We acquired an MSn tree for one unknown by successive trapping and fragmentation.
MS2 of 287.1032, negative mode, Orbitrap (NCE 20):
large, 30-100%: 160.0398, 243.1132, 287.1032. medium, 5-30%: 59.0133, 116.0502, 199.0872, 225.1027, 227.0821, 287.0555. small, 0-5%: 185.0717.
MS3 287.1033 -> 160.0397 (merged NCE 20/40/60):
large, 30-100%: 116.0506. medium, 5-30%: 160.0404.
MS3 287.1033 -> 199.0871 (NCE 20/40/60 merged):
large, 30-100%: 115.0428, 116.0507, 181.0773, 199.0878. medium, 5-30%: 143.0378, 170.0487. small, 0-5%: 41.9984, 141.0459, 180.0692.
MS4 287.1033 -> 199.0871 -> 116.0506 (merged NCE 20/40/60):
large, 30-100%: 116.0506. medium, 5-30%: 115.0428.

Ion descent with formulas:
C15H15N2O4- -(C3H4O3)-> C12H11N2O- -(C4H5NO)-> C8H6N-
adduct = [M-H]-
formula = C15H16N2O4
smiles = O=C(O)CC1CN(C(=O)c2cc3ccccc3[nH]2)CCO1
